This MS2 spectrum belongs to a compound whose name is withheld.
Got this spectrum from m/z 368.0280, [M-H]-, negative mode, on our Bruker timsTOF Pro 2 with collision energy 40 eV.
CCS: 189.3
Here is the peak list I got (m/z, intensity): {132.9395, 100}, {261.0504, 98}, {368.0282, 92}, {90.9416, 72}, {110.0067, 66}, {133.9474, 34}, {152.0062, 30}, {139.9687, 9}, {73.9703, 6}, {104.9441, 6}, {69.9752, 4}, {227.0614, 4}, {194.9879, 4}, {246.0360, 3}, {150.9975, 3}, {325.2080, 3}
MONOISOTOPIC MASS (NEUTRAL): 369.0350. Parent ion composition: C15H12ClFN3O3S-. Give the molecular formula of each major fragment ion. 194.9879 C7H3N2O3S-, 133.9474 C3HClNOS-, 132.9395 C3ClNOS-, 104.9441 C2ClNS-, 69.9752 C2NS-. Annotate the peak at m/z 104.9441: C2ClNS-. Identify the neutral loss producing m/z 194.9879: C8H9ClFN. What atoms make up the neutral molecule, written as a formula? C15H13ClFN3O3S. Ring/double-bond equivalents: 10. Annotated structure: Oc1nsc(C(=O)NC2CCN(Cc3ccc(F)cc3)C2=O)c1Cl.
